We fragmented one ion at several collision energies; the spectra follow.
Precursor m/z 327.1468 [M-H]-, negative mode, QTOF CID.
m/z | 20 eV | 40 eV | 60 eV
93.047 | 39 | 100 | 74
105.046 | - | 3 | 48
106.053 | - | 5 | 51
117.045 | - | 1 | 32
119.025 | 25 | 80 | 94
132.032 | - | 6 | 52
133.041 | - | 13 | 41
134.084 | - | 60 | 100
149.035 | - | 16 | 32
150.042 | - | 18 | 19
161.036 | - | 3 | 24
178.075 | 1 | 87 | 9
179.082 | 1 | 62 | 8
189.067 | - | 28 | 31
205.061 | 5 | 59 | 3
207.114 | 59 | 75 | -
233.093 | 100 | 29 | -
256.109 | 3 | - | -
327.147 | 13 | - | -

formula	C17H20N4O3
smiles	CCNc1ccc(C(=O)OCC)cc1NC(=O)Cc1cncnc1
